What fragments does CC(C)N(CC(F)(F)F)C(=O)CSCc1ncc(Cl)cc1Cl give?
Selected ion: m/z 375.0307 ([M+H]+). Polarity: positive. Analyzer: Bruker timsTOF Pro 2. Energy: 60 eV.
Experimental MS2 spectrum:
- major, >30%: 159.9717 [C6H4Cl2N+]
- moderate, 5-30%: 191.9440 [C6H4Cl2NS+] 123.9952 [C6H3ClN+] 125.0031 147.9720 [C5H4Cl2N+] 189.9283 [C6H2Cl2NS+] 205.9596 [C7H6Cl2NS+]
- minor, <5%: 132.9610 100.0375 [C2H5F3N+] 177.9824 111.9954 [C5H3ClN+]
Collision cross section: 175.8
